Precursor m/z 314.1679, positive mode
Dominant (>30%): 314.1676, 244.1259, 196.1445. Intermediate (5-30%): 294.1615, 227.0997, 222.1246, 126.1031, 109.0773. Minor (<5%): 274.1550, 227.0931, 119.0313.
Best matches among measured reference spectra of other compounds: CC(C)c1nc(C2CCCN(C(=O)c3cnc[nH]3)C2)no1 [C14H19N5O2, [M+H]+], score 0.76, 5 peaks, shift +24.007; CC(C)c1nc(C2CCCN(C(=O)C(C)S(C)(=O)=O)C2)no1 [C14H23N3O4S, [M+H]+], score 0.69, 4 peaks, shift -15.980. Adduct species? [M+H]+. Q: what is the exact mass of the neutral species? 313.1602. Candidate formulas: C15H21F2N3O2 (+1.4 ppm), C10H22ClF2N7 (+4.1 ppm), C18H20FN3O (+5.1 ppm), C14H29Cl2NO2 (+9.9 ppm); 26 CHNOPSFCl formulas within 10 ppm. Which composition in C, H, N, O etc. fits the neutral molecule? C15H21F2N3O2. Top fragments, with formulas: 294.1615 C15H21FN3O2+; 244.1259 C11H16F2N3O+; 222.1246 C11H16N3O2+; 196.1445 C10H18N3O+; 126.1031 C6H12N3+. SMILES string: C1(c2noc(C(C)C)n2)CCN(C(=O)C2CC2C(F)F)CC1. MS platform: Bruker timsTOF Pro 2. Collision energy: 20 eV. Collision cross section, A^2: 173.3.
